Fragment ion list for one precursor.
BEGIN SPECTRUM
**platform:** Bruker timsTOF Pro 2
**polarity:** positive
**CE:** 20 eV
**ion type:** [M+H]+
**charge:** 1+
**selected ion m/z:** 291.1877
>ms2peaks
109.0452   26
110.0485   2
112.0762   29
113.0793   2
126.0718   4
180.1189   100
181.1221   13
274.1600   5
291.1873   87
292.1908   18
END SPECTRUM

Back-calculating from [M+H]+, 291.1877 - 1.0073 yields a neutral mass of 290.1804 Da.
Within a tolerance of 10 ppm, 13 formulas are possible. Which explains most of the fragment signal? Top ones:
C17H23FN2O +3.4 ppm, 79%
C9H22N8O3 -3.7 ppm, 21%
C7H21F3N8O +4.8 ppm, 52%
C10H20F2N8 +8.7 ppm, 67%
C12H26N4O2S +9.6 ppm, 74%
m/z 109.0452 -> C7H6F+ (from C17H23FN2O); no match within C12H26N4O2S.
Consensus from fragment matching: C17H23FN2O (+3.4 ppm error, RDBE 7).
Interpreting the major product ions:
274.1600 C17H21FNO+, loss of ammonia (H3N)
180.1189 C11H15FN+, loss of C6H9NO
126.0718 C7H9FN+, loss of C10H15NO
112.0762 C6H10NO+, loss of C11H14FN
109.0452 C7H6F+, loss of C10H18N2O; fluorobenzyl
Substructures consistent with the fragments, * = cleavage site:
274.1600 *C1CCC(C(=O)N(Cc2ccc(F)cc2)CC2CC2)C1
180.1189 *N(Cc1ccc(F)cc1)CC1CC1
126.0718 *N(*)Cc1ccc(F)cc1
112.0762 *C(=O)C1CCC(N)C1
Conclusion: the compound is NC1CCC(C(=O)N(Cc2ccc(F)cc2)CC2CC2)C1, formula C17H23FN2O.
